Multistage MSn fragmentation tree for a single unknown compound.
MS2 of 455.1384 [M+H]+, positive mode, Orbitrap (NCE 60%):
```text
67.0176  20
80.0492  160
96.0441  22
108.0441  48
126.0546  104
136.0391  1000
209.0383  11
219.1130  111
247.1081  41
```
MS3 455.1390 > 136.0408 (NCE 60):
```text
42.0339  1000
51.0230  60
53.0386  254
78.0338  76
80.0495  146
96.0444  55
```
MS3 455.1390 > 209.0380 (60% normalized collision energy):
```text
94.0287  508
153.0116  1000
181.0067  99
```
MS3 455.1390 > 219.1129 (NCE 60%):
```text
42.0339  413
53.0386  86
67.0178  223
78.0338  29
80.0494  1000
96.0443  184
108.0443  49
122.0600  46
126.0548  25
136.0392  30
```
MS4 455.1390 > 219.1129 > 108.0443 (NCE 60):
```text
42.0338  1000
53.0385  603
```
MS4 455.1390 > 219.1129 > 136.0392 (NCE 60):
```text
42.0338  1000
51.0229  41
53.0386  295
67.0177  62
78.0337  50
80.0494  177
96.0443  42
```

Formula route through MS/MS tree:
C22H23N4O5S+ -(C13H14N2O3)-> C9H9N2O2S+
C22H23N4O5S+ -(C10H8N2O3S)-> C12H15N2O2+ -(C6H9NO)-> C6H6NO+
C22H23N4O5S+ -(C10H8N2O3S)-> C12H15N2O2+ -(C5H9N)-> C7H6NO2+
Question: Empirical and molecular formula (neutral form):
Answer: C22H22N4O5S
Question: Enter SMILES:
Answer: Cn1ccc(C(=O)N2CCCCC2C(=O)Nc2nc3cc4c(cc3s2)OCCO4)cc1=O
